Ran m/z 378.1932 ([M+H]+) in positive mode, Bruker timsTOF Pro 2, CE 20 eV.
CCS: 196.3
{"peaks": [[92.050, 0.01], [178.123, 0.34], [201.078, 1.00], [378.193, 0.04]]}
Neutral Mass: 377.1852
Formula: C21H23N5O2
Smiles: COc1ccc(C2CCN(C(=O)Nc3ccnn3Cc3ccccn3)C2)cc1
Name: 3-(4-methoxyphenyl)-N-{1-[(pyridin-2-yl)methyl]-1H-pyrazol-5-yl}pyrrolidine-1-carboxamide
